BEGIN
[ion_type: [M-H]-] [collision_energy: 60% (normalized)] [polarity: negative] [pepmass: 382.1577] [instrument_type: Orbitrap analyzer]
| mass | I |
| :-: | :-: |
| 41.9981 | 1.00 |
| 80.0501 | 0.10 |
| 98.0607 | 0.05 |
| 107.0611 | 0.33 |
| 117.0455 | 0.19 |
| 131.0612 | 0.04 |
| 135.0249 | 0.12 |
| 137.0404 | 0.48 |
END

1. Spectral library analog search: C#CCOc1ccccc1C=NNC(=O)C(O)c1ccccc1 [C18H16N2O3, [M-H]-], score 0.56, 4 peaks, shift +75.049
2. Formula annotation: C21H22FN3O3
3. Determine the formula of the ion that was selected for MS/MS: C21H21FN3O3-
4. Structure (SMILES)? NC(=O)C1CCN(c2ccccc2NC(=O)C2Cc3cc(F)ccc3O2)CC1
